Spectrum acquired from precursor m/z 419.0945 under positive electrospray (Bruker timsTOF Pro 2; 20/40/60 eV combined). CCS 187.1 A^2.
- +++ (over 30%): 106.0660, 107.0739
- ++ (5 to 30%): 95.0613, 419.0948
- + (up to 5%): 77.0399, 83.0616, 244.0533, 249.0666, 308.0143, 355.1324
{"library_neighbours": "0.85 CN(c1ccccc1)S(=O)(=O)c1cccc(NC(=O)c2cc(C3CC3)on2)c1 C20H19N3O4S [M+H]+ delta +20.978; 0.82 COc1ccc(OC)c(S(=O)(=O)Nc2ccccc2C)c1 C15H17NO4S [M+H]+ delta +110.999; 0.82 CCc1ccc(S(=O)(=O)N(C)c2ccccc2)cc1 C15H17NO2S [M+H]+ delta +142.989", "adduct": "[M+H]+", "candidate_formulas": "C12H24ClF4N2O3PS (+0.6 ppm), C19H19ClN4O3S (+1.4 ppm), C15H23ClF3N2O2PS (+3.3 ppm), C9H16F6N6O4S (+3.4 ppm), C16H21Cl2FN6S (-8.9 ppm); 265 CHNOPSFCl formulas within 10 ppm", "formula": "C19H19ClN4O3S", "fragments": "107.0739 C7H9N+; 106.0660 C7H8N+; 95.0613 C5H7N2+; 83.0616 C4H7N2+", "diagnostic_ions": "77.0399 = phenyl", "smiles": "CN(c1ccccc1)S(=O)(=O)c1ccc(Cl)c(C(=O)NCc2c[nH]nc2C)c1"}
